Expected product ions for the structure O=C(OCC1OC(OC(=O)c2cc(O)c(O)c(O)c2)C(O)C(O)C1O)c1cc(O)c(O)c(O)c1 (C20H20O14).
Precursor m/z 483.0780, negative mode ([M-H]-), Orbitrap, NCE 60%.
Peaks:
123.0085 13
124.0164 14
125.0241 95
168.0061 17
169.0139 100
211.0241 59
271.0448 8
